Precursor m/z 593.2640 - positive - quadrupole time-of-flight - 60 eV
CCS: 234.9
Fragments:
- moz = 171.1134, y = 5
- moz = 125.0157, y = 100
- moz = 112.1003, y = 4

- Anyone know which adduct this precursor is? [2M+H]+
- Suggest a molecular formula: C15H21ClN2O2
- Determine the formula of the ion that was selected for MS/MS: C30H43Cl2N4O4+
- In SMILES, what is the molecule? c1cccc(COCC(=O)N2CC(C)NC(C)C2)c1Cl
